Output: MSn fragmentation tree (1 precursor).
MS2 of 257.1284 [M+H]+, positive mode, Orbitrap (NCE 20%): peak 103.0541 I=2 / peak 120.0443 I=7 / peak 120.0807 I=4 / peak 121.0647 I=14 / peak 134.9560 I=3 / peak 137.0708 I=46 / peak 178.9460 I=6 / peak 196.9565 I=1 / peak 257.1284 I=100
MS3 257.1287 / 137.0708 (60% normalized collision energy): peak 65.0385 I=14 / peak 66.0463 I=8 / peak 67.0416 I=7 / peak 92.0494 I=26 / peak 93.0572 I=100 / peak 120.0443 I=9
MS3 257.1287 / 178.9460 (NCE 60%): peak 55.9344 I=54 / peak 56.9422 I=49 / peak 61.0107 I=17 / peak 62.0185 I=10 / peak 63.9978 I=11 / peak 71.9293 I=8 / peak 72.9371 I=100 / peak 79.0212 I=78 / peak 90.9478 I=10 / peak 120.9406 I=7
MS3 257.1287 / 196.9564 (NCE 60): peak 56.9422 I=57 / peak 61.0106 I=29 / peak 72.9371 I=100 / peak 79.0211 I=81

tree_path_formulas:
C15H17N2O2+, minus C8H8O gives C7H9N2O+
- Which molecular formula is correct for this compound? C15H16N2O2
- Canonical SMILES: O=C(Cc1cccnc1)NC(CO)c1ccccc1
